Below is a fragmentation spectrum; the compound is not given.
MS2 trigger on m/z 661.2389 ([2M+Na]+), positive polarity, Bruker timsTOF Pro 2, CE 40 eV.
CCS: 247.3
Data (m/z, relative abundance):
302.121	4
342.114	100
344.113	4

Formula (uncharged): C17H21NO3S
Which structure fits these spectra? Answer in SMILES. C1CC(C(C)(C)O)N(S(=O)(=O)c2cccc3ccccc23)C1
